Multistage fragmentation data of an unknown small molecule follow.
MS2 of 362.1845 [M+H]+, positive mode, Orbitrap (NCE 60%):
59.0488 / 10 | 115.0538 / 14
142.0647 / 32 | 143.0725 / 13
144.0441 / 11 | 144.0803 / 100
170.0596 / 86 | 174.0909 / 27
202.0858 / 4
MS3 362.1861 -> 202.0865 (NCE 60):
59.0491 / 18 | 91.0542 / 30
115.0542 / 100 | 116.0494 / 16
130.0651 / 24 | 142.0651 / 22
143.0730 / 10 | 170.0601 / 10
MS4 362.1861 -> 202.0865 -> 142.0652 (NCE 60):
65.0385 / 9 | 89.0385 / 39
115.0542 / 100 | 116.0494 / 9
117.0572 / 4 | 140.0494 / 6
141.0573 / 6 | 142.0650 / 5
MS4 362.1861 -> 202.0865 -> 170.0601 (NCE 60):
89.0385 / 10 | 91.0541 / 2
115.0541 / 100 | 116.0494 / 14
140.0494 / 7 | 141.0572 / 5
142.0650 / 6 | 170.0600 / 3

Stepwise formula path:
C22H24N3O2+ -(C10H12N2)-> C12H12NO2+ -(C2H4O2)-> C10H8N+
C22H24N3O2+ -(C10H12N2)-> C12H12NO2+ -(CH4O)-> C11H8NO+
{"formula": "C22H23N3O2", "smiles": "COCCn1c(C(=O)NCCc2c[nH]c3ccccc23)cc2ccccc21", "name": "N-[2-(1H-indol-3-yl)ethyl]-1-(2-methoxyethyl)-1H-indole-2-carboxamide"}
